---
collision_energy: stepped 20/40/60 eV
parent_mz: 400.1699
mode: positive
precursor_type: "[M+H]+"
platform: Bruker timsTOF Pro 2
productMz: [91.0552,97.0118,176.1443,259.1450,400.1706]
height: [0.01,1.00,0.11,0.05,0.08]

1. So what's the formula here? C21H25N3O3S
2. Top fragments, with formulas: 259.1450 C15H19N2O2+, 176.1443 C12H18N+, 97.0118 C5H5S+
3. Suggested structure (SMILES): O=C(NCC(=O)N1CCC(Cc2ccccc2)CC1)C(=O)NCc1cccs1
